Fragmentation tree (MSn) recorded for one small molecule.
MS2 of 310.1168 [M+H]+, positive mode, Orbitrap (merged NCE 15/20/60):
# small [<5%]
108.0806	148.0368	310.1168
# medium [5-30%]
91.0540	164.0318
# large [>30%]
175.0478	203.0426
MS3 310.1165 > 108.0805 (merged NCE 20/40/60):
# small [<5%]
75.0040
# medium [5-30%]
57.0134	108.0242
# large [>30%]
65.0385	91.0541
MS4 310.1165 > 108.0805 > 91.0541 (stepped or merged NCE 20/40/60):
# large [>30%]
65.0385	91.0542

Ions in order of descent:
C15H15F3N3O+ -(C8H5F3N2O)-> C7H10N+ -(H3N)-> C7H7+
- So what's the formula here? C15H14F3N3O
- Tentative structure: c1ccccc1CNC(=O)CNc1ccc(C(F)(F)F)cn1
